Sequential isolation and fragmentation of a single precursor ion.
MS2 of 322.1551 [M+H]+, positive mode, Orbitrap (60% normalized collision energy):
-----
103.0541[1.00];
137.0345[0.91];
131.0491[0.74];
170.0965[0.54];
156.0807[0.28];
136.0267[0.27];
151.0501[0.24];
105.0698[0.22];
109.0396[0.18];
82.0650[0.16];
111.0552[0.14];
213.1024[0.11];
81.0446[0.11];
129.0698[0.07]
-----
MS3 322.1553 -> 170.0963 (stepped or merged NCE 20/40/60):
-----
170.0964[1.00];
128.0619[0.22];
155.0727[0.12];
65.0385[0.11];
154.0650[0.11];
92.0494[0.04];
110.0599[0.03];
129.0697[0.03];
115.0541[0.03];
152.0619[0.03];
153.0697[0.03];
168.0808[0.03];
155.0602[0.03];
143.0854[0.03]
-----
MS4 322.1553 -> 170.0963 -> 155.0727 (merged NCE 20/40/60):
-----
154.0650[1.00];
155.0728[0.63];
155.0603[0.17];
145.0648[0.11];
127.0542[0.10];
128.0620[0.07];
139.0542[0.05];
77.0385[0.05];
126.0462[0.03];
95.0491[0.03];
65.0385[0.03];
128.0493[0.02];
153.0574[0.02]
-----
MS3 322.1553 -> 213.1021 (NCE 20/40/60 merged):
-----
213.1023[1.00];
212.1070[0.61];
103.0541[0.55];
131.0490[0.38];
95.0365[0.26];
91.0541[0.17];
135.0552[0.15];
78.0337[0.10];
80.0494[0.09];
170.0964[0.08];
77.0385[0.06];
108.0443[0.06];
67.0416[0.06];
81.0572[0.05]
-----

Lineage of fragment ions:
C19H20N3O2+ -(C7H8N2O2)-> C12H12N+ -(CH3)-> C11H9N+
C19H20N3O2+ -(C6H7NO)-> C13H13N2O+
Formula: C19H19N3O2
Smiles: COc1ncccc1NC(=O)CC(c1ccccc1)n1cccc1
